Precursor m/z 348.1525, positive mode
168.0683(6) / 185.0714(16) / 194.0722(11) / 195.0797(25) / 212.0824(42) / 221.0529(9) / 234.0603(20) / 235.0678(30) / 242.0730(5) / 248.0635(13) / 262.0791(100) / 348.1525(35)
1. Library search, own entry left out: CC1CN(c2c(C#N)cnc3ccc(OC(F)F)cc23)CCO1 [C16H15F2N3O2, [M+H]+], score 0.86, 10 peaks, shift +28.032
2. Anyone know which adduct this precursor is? [M+H]+
3. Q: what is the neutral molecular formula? C18H19F2N3O2
4. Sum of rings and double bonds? 10
5. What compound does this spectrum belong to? 6-(difluoromethoxy)-4-[2-(propan-2-yl)morpholin-4-yl]quinoline-3-carbonitrile
6. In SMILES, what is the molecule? CC(C)C1CN(c2c(C#N)cnc3ccc(OC(F)F)cc23)CCO1
7. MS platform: Bruker timsTOF Pro 2
8. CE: 40 eV
9. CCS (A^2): 179.3
